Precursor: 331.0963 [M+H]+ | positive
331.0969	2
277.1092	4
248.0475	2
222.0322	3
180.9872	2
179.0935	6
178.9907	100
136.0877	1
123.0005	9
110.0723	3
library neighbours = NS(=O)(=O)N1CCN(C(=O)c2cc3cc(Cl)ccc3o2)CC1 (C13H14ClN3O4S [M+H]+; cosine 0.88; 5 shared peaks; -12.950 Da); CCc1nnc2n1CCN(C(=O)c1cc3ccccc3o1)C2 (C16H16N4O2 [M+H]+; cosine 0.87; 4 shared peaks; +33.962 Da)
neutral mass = 330.0884
formula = C16H15ClN4O2
precursor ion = C16H16ClN4O2+
smiles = O=C(c1oc2ccccc2c1Cl)N1CCN(c2ncc[nH]2)CC1
name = 1-(3-chloro-1-benzofuran-2-carbonyl)-4-(1H-imidazol-2-yl)piperazine
instrument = Bruker timsTOF Pro 2
collision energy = 40 eV
ccs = 173.1
